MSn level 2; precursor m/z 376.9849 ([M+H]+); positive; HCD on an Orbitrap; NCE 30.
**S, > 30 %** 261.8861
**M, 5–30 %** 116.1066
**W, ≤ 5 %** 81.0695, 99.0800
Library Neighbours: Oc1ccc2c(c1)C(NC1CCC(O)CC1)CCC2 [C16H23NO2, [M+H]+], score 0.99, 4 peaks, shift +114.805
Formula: C13H18Br2N2O
Groups: alcohol; secondary amine; aniline nitrogen; benzene ring; aryl bromide
Smiles: Nc1c(Br)cc(Br)cc1CNC1CCC(O)CC1
